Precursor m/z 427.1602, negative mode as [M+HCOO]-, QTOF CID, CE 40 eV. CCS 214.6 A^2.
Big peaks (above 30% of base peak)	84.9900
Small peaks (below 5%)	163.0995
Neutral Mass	382.1617
Formula	C18H21F3N4O2
Precursor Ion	C19H22F3N4O4-
Smiles	C(=O)(NC(C)c1cn(C)nc1C)NC1(c2cccc(OC(F)(F)F)c2)CC1
Name	1-[1-(1,3-dimethyl-1H-pyrazol-4-yl)ethyl]-3-{1-[3-(trifluoromethoxy)phenyl]cyclopropyl}urea
